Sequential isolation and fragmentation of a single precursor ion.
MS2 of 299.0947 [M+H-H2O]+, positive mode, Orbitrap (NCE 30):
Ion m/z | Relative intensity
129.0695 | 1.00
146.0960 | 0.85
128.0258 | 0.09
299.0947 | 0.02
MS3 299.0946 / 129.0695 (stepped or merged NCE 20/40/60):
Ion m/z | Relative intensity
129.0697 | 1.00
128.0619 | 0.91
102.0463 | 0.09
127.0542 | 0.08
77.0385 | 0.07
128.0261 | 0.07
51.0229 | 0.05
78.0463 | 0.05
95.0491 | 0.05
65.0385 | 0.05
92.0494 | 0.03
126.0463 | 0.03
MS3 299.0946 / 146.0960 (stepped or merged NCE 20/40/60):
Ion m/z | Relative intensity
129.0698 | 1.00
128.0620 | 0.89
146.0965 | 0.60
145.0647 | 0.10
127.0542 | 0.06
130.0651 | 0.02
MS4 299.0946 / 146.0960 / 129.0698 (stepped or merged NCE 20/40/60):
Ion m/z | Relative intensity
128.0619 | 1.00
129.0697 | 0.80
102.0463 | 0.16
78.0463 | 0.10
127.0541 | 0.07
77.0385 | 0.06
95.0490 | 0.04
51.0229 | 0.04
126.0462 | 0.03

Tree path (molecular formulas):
C17H16ClN2O+, minus C7H7ClN2O gives C10H9+
C17H16ClN2O+, minus C7H4ClNO gives C10H12N+, minus H3N gives C10H9+
Elemental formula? C17H17ClN2O2
Please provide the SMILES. O=C(NCC1(O)CCc2ccccc21)Nc1ccccc1Cl
